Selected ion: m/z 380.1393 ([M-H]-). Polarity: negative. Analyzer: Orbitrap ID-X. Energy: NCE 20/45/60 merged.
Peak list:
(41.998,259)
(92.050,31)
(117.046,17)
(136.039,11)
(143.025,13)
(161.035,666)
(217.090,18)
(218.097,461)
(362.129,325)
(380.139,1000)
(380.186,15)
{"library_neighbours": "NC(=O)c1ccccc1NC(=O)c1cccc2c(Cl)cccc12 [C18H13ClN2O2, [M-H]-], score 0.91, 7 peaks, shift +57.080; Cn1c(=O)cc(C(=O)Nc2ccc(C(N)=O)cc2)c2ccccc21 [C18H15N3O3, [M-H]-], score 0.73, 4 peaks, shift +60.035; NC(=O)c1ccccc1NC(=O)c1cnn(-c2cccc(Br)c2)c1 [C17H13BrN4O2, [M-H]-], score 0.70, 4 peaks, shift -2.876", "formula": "C24H19N3O2", "fragments": "362.129 C24H16N3O-, 218.097 C16H12N-, 161.035 C8H5N2O2-, 92.050 C6H6N-, 41.998 CNO-", "neutral_losses": "H2O (water) to 362.129", "diagnostic_ions": "41.998 = cyanate", "groups": "amide; benzene ring; pyridine", "smiles": "Cc1ccc(-c2cc(C(=O)Nc3ccccc3C(N)=O)c3ccccc3n2)cc1"}
